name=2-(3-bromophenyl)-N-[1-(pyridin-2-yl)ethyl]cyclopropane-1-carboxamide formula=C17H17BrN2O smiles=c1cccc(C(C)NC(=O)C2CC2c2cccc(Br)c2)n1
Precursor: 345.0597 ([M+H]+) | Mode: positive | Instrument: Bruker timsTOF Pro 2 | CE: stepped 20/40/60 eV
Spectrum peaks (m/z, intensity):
ProductMz: 78.0342,106.0655,115.0547,116.0625,123.0920,144.0576,327.0491,345.0608
abundance: 10,95,29,39,37,100,3,31
label: C5H4N+,C7H8N+,C9H7+,C9H8+,C7H11N2+,C10H8O+,C17H16BrN2+,C17H18BrN2O+
